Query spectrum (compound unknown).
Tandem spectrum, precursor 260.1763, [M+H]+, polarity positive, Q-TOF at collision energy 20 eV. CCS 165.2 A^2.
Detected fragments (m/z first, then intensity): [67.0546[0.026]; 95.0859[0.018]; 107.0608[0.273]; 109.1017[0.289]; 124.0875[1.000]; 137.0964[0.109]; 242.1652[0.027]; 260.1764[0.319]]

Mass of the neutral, [M+H]+ basis: 260.1763 - 1.0073 = 259.1690 Da
Entry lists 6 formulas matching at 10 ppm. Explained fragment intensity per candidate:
C15H21N3O +2.2 ppm, 100%
C12H22FN3O2 -2.2 ppm, 83%
C13H26NO2P -4.2 ppm, 25%
C14H26ClNO -4.9 ppm, 19%
C8H18FN9 +8.1 ppm, 92%
Assigning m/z 242.1652 as C15H20N3+ works for C15H21N3O; the same peak has no subformula in C8H18FN9.
Going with C15H21N3O here - most fragments fit it, +2.2 ppm off, RDBE 7.
Fragment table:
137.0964 C9H13O+, loss of C6H9N3
124.0875 C6H10N3+, loss of C9H12O
109.1017 C8H13+, loss of C7H9N3O
107.0608 C6H7N2+, loss of C9H15NO
Bond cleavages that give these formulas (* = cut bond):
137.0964 *C(=O)CC1CC2CCC1C2
124.0875 *NC(C)c1cnccn1
109.1017 *CC1CC2CCC1C2
107.0608 *C(C)c1cnccn1
Match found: C15H21N3O / CC(NC(=O)CC1CC2CCC1C2)c1cnccn1
